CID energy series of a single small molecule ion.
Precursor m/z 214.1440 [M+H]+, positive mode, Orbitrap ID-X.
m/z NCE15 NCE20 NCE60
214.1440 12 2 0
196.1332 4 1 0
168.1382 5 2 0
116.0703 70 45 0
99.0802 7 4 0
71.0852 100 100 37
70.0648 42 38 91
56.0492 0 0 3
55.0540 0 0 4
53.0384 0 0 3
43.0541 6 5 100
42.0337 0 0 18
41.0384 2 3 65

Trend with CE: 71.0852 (C5H11+) dominant early, 43.0541 (C3H7+) dominant late.
Formula	C11H19NO3
Smiles	CC(C)C(C)C(=O)NC1(C(=O)O)CCC1
